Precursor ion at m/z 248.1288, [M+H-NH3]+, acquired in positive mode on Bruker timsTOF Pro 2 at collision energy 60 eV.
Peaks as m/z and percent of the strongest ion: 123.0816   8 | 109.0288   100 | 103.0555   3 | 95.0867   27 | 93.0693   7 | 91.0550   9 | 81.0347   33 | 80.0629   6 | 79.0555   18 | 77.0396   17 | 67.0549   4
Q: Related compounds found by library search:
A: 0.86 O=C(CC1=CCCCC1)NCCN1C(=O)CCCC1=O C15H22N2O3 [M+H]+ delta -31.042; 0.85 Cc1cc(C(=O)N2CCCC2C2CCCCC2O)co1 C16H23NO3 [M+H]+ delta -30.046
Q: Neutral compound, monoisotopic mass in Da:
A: 264.1474
Q: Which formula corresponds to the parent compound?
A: C14H20N2O3
Q: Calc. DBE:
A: 6
Q: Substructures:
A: amide, furan
Q: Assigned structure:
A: Cc1cc(C(=O)NC2(CC(N)=O)CCCCC2)co1
